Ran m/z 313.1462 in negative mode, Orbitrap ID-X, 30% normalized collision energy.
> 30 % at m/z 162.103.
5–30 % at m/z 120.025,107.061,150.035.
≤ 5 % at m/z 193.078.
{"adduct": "[M-H]-", "neutral_mass": "314.1543", "formula": "C17H19FN4O", "fragments": "193.078 C10H10FN2O-; 162.103 C9H12N3-; 107.061 C6H7N2-", "smiles": "O=C(NCc1ccc(F)cc1)N1CCn2nc(C3CC3)cc2C1"}
